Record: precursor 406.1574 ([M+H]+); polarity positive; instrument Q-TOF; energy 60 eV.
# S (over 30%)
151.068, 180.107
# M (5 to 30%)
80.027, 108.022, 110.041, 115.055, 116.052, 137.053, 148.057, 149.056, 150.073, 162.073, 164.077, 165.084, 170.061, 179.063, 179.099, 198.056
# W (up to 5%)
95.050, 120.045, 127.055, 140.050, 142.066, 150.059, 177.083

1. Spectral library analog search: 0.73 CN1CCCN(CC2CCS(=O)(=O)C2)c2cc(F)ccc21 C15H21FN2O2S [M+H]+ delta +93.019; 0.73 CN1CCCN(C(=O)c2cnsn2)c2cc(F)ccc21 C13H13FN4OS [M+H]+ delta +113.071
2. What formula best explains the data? C23H20FN3O3
3. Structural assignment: CN1CCCN(C(=O)c2ccc(COc3ccccc3C#N)o2)c2cc(F)ccc21
